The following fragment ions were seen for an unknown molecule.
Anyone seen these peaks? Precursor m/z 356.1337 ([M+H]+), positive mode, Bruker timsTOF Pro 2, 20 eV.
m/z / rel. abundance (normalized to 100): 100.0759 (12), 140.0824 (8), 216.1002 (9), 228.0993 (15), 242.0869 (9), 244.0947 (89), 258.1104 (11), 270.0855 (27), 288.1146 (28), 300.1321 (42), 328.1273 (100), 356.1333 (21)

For [M+H]+ the neutral molecule weighs 356.1337 - 1.0073 = 355.1264.
Neutral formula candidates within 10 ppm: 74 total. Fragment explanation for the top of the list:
C15H16F3N5O2 +2.3 ppm, 100%
C12H23ClFN5O2S +5.4 ppm, 97%
C18H15F2N5O +5.5 ppm, 100%
No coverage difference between C15H16F3N5O2 and C18H15F2N5O was observed; formula = C15H16F3N5O2 (+2.3 ppm, RDBE 9).
Peak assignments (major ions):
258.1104 C13H15F3NO+, loss of C2H2N4O
244.0947 C12H13F3NO+, loss of C3H4N4O
228.0993 C12H13F3N+, loss of C3H4N4O2
216.1002 C11H13F3N+, loss of C4H4N4O2
100.0759 C5H10NO+, loss of C10H7F3N4O; methylene-morpholinium
Each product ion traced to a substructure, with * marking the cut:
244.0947 *N1CC(c2cccc(C(F)(F)F)c2)OCC1C
100.0759 *C1CN(*)C(C)CO1
ID: c1c(C2CN(C(=O)Cn3cnnn3)C(C)CO2)cccc1C(F)(F)F  FORMULA: C15H16F3N5O2
